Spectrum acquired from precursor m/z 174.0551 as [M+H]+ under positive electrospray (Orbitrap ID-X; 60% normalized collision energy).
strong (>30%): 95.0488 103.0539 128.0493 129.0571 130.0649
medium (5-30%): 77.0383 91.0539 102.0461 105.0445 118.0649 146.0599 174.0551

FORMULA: C10H7NO2
SMILES: c1cc2cnccc2cc1C(=O)O
NAME: Isoquinoline-6-carboxylic acid
